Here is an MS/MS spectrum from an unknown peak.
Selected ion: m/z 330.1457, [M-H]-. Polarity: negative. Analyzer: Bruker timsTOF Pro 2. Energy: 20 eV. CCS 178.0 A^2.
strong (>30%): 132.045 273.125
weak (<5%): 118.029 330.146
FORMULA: C17H21N3O4
SMILES: CNC(=O)C1(COC)CCCN1C(=O)COc1ccccc1C#N
NAME: 1-[2-(2-cyanophenoxy)acetyl]-2-(methoxymethyl)-N-methylpyrrolidine-2-carboxamide
